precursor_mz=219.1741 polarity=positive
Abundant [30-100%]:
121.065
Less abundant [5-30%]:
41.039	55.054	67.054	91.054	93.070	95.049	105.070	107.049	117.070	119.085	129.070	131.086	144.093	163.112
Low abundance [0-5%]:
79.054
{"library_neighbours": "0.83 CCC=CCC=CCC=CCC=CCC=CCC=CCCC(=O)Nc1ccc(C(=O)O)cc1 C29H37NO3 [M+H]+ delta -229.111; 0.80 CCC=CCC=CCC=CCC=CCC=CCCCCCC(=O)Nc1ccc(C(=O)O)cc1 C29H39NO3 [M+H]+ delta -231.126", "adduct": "[M+H]+", "neutral_mass": "218.1671", "candidate_formulas": "C15H22O (-1.1 ppm)", "formula": "C15H22O", "fragments": "121.065 C8H9O+; 107.049 C7H7O+; 105.070 C8H9+; 93.070 C7H9+; 91.054 C7H7+", "class": "Prenol lipids / Sesquiterpenoids", "np_class": "Terpenoids / Sesquiterpenoids / Aristolane sesquiterpenoids", "groups": "ketone", "smiles": "CC1CCCC2=CC(=O)C3C(C3(C)C)C21C", "name": "Aristolone", "instrument": "Orbitrap ID-X", "collision_energy": "NCE 60%"}
